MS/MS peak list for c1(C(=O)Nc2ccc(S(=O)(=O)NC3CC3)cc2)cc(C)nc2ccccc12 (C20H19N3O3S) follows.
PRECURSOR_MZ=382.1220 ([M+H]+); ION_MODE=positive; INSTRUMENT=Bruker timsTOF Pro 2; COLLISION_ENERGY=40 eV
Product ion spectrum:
abundant, >30%: 262.110 [C17H14N2O+] 170.061 [C11H8NO+] 261.102 [C17H13N2O+] | less abundant, 5-30%: 142.066 [C10H8N+] | low abundance, <5%: 233.107 [C16H13N2+] 325.065 [C17H13N2O3S+] 382.122 [C20H20N3O3S+]
CCS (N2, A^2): 190.8
